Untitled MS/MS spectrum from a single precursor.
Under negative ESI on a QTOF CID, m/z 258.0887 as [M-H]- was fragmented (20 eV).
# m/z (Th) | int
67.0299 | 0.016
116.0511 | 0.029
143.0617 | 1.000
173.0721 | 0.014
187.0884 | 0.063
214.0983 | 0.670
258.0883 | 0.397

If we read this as [M-H]-, the neutral should be 258.0887 + 1.0073 = 259.0960 Da.
Exam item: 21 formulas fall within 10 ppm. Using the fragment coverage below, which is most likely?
C13H13N3O3 +1.1 ppm, 100%
C6H19ClN5O2P -2.0 ppm, 99%
C7H14N7O2P +5.1 ppm, 100%
C8H13F4N3O2 +6.1 ppm, 98%
Candidate C13H13N3O3 preferred (+1.1 ppm, RDBE 9); candidates such as C7H14N7O2P achieve the same coverage only with more heteroatom kinds.
Going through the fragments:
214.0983 C12H12N3O-, loss of carbon dioxide (CO2)
143.0617 C9H7N2-, loss of C4H5NO3
Rough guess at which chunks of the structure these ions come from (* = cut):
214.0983 *C(C)NC(=O)c1cccc(-n2cccn2)c1
143.0617 *c1cccc(-n2cccn2)c1
All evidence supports C13H13N3O3 with the connectivity CC(NC(=O)c1cccc(-n2cccn2)c1)C(=O)O.
